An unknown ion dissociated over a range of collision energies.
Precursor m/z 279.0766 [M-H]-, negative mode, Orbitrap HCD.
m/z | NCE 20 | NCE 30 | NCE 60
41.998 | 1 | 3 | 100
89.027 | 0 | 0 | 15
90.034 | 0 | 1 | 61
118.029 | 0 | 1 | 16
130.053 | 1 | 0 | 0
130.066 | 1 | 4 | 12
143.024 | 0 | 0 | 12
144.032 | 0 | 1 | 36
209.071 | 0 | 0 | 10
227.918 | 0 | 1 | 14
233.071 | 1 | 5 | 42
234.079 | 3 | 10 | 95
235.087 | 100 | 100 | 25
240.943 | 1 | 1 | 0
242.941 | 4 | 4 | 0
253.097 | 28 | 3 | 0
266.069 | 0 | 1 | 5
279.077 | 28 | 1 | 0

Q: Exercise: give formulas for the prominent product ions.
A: 235.087 C15H11N2O-, 234.079 C15H10N2O-, 233.071 C15H9N2O-, 144.032 C8H4N2O-, 143.024 C8H3N2O-
Q: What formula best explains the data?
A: C16H12N2O3
Q: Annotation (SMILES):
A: Cc1ccc(-c2noc(-c3ccc(C(=O)O)cc3)n2)cc1
